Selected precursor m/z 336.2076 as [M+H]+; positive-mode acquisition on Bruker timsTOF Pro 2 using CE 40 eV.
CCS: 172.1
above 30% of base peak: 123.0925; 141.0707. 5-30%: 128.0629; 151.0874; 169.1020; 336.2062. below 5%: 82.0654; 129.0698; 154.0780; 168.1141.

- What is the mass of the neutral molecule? 335.1998
- Formula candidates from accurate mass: C21H25N3O (+1.7 ppm), C15H27F2N3O3 (-5.1 ppm), C14H22FN9 (+6.3 ppm), C14H30N3O4P (+8.7 ppm); 19 CHNOPSFCl formulas within 10 ppm
- Formula: C21H25N3O
- Which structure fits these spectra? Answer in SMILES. Cc1nn(C)c(C)c1CC(=O)NC(C)Cc1ccc2ccccc2c1
